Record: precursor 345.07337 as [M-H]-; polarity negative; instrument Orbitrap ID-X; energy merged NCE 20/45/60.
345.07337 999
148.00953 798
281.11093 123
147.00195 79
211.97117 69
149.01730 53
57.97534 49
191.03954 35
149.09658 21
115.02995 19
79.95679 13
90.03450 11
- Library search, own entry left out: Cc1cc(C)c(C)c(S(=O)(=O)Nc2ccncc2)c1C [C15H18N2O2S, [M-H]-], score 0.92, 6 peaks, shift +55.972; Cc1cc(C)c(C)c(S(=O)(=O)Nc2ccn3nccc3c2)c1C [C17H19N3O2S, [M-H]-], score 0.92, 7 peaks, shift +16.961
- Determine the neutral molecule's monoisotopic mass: 346.0810
- Proposed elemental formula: C17H18N2O2S2
- Structural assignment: Cc1cc(C)c(C)c(S(=O)(=O)Nc2ccc3ncsc3c2)c1C
